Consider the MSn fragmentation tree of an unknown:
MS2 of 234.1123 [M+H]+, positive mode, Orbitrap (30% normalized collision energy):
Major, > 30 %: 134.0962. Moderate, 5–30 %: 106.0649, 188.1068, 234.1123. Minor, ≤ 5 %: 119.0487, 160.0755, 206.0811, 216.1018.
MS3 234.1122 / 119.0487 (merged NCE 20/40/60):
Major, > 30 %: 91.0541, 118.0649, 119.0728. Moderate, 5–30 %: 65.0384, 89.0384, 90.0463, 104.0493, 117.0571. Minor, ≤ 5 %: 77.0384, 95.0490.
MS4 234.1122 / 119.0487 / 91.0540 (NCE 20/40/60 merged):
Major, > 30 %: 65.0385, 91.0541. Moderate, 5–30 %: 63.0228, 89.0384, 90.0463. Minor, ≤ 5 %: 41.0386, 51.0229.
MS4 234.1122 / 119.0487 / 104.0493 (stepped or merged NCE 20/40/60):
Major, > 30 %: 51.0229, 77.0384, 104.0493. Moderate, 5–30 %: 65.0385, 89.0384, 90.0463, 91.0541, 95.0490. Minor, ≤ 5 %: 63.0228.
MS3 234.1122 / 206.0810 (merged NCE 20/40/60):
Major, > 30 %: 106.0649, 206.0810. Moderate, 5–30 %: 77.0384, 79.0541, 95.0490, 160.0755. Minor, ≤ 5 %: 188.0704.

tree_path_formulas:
C13H16NO3+, minus C2H4 gives C11H12NO3+
Provide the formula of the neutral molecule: C13H15NO3. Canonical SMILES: N1(c2ccccc2CC)CC(C(=O)O)CC1=O.
